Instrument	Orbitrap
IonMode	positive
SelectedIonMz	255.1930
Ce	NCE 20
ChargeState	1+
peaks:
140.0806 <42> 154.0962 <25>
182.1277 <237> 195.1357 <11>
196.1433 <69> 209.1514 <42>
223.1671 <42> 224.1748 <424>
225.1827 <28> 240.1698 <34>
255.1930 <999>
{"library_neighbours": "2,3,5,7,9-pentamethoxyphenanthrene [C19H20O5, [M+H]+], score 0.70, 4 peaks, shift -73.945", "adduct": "[M+H]+", "candidate_formulas": "C13H25F3O (-0.1 ppm), C11H22N6O (+0.8 ppm), C8H23FN6O2 (-3.7 ppm), C16H24F2 (+4.4 ppm)", "formula": "C11H22N6O", "fragments": "240.1698 C10H20N6O+; 224.1748 C10H20N6+; 223.1671 C10H19N6+; 209.1514 C9H17N6+; 140.0806 C4H8N6+", "smiles": "CCCNc1nc(NCCC)nc(N(C)OC)n1"}
